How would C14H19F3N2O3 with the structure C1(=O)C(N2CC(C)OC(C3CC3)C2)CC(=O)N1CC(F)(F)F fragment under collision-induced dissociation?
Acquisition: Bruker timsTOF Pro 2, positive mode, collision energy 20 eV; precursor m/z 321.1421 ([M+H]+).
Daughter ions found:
96.081:4 123.105:3 141.115:3 237.086:100 263.100:7 265.080:16 267.096:4 279.096:2 303.132:9 321.143:79
